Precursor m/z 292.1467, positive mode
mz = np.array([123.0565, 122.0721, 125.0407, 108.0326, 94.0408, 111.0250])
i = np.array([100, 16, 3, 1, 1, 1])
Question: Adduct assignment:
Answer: [M+H]+
Question: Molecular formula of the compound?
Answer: C15H18FN3O2
Question: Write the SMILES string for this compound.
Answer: CCc1cc(C(=O)NC(C)COc2ccc(F)cc2)[nH]n1
Question: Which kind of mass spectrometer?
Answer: Bruker timsTOF Pro 2
Question: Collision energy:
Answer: 40 eV
Question: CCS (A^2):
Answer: 170.7
